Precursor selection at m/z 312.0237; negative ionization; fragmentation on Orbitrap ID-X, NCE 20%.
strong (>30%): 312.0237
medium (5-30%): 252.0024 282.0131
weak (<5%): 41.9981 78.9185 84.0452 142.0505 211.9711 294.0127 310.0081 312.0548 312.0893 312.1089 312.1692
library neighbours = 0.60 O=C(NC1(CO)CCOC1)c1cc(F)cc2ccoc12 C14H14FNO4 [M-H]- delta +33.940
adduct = [M-H]-
formula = C13H16BrNO3
diagnostic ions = 78.9185 = bromide
smiles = O1CCC(CO)(NC(=O)c2cccc(Br)c2C)C1
